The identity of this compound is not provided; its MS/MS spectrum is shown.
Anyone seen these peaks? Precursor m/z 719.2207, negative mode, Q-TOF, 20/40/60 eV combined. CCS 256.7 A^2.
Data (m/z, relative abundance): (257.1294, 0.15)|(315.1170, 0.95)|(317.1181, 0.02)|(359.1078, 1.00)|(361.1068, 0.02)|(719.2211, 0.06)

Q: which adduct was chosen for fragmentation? [2M-H]-. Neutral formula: C18H20N2O4S. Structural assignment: O=C(O)c1csc(-c2cccc(CNC(=O)C3(O)CCCCC3)c2)n1.
